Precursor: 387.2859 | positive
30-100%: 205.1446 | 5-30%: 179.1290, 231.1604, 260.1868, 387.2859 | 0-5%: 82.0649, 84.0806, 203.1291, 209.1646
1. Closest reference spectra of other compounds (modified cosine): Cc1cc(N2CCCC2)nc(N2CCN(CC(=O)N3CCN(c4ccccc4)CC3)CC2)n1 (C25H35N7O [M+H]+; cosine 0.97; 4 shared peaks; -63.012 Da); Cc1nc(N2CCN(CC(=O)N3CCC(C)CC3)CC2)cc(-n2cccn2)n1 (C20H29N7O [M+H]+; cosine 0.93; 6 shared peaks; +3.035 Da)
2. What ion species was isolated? [M+H]+
3. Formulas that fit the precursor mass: C21H42N2S2 (-0.8 ppm), C21H34N6O (-2.0 ppm), C23H37F3O (-2.7 ppm), C13H36ClFN10 (-2.8 ppm); 10 CHNOPSFCl formulas within 5 ppm
4. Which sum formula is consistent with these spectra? C21H34N6O
5. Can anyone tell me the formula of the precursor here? C21H35N6O+
6. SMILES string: Cc1nc(N2CCCC2)cc(N2CCN(CC(=O)N3CCCCCC3)CC2)n1
7. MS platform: Orbitrap ID-X
8. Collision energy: NCE 45%
